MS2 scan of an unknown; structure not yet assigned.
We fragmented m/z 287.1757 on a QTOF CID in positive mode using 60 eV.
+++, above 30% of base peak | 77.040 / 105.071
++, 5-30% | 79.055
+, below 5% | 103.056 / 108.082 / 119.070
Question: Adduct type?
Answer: [M+H]+
Question: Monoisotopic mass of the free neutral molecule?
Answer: 286.1681
Question: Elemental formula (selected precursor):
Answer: C17H23N2O2+
Question: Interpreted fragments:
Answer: 105.071 C8H9+; 79.055 C6H7+; 77.040 C6H5+
Question: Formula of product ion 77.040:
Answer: C6H5+
Question: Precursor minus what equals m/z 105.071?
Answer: C9H14N2O2
Question: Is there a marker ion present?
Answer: 77.040 = phenyl
Question: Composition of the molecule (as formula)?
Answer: C17H22N2O2
Question: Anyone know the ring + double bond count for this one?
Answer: 8
Question: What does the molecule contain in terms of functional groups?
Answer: amide; nitrile; benzene ring
Question: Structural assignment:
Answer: Cc1cccc(CC(=O)N(CCC#N)C2CCOCC2)c1
